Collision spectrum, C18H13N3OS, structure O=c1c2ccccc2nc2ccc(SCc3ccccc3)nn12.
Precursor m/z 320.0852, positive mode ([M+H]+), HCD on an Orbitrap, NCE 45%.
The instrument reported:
```
44.979 (427)
83.085 (58)
91.054 (167)
123.026 (999)
198.066 (258)
228.023 (60)
229.031 (370)
286.098 (47)
```
